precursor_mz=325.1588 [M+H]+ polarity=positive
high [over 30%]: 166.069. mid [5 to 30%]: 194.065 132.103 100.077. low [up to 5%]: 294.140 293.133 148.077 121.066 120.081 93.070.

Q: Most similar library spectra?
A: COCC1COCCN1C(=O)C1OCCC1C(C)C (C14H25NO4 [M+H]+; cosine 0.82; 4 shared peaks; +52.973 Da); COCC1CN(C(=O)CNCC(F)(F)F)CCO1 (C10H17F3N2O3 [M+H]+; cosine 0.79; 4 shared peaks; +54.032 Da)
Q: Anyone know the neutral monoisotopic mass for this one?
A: 324.1508
Q: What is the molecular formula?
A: C16H24N2O3S
Q: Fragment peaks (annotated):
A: 166.069 C9H12NS+, 132.103 C6H14NO2+, 100.077 C5H10NO+
Q: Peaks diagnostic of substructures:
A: 100.077 = methylene-morpholinium
Q: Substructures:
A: amide, methoxy, morpholine, thiazole
Q: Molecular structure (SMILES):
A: COCC1COCCN1C(=O)Cc1csc(C2CCCC2)n1
Q: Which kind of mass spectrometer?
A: Bruker timsTOF Pro 2
Q: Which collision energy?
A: 40 eV
Q: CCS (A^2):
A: 178.1
